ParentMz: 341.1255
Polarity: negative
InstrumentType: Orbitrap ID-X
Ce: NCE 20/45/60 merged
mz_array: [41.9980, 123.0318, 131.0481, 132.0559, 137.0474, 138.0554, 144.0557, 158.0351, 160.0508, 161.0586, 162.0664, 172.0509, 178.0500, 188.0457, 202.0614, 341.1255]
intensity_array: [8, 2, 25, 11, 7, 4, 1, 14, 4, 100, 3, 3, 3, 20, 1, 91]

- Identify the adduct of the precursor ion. [M-H]-
- What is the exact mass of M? 342.1328
- Formula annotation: C17H18N4O4
- Which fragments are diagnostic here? 41.9980 = cyanate
- Elucidated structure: Cc1cc(=O)c(OCC(=O)Nc2ccc3nc(CO)[nH]c3c2)cn1C
